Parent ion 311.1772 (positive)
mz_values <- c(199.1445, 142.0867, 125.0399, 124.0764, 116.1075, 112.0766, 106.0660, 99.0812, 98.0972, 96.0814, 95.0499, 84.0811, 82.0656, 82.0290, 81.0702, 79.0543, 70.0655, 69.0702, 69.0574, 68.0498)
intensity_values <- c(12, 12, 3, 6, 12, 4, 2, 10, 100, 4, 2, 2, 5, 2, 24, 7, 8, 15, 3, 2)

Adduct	[M+H]+
Formula	C16H23FN2O3
Precursor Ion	C16H24FN2O3+
Fragments	199.1445 C10H19N2O2+, 142.0867 C7H12NO2+, 116.1075 C6H14NO+, 99.0812 C6H11O+, 98.0972 C6H12N+, 81.0702 C6H9+, 70.0655 C4H8N+, 69.0702 C5H9+
Diagnostic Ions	70.0655 = pyrrolinium (proline/pyrrolidine immonium)
Smiles	CC(COc1ccc(F)cc1)NC(=O)N1CCC(C(C)O)C1
Instrument	Bruker timsTOF Pro 2
Collision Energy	40 eV
Ccs	176.8
